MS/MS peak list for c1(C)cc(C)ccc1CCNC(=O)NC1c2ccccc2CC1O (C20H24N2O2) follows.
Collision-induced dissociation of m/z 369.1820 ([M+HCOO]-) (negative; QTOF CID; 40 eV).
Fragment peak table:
130.066/999 (C9H8N-)
148.076/208 (C9H10NO-)
305.167/177 (C20H21N2O-)
